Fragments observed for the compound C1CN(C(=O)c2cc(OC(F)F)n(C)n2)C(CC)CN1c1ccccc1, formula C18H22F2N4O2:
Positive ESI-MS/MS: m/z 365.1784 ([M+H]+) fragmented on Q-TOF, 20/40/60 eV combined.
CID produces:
mass/charge: 106.0659 118.0658 124.0513 125.0352 132.0815 148.1128 160.1000 174.0480 175.0325 189.1394 218.0743 246.1056 272.1213 294.1058 322.1370 365.1794
Relative intensity: 40 35 180 669 22 21 21 446 999 32 744 38 39 137 44 823
CCS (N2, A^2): 187.7
